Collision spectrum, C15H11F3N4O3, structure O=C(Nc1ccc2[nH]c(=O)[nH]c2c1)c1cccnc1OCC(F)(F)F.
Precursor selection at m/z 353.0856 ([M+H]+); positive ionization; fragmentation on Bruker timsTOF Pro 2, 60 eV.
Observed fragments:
# ABUNDANT (30-100%)
176.0399	96.0250	204.0276 [C8H5F3NO2+]	149.0588
# LESS ABUNDANT (5-30%)
148.0517	128.0319	126.0356	121.0399 [C6H5N2O+]	133.0401 [C7H5N2O+]	184.0210	124.0202	122.0240 [C6H4NO2+]	156.0261 [C7H4F2NO+]	76.0184 [C5H2N+]	134.0475 [C7H6N2O+]	78.0340 [C5H4N+]	105.0452 [C6H5N2+]	121.0639	106.0290 [C6H4NO+]	94.0534
